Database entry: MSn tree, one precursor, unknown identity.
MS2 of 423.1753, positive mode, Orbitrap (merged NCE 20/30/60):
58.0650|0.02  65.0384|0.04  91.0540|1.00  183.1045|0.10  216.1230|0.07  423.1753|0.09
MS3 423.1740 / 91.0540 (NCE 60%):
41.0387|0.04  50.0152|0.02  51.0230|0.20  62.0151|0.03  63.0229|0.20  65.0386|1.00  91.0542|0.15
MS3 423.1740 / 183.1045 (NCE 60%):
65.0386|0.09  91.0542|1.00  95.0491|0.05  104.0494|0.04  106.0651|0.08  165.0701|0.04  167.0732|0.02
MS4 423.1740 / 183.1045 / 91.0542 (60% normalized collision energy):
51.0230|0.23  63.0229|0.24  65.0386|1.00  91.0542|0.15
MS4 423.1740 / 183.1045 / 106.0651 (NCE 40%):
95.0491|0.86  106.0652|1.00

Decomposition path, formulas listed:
C24H27N2O3S+, minus C17H20N2O3S gives C7H7+
Q: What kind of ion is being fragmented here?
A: [M+H]+
Q: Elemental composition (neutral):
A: C24H26N2O3S
Q: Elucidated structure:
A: CCCCN(Cc1ccccc1)C(=O)c1ccc(S(=O)(=O)Nc2ccccc2)cc1
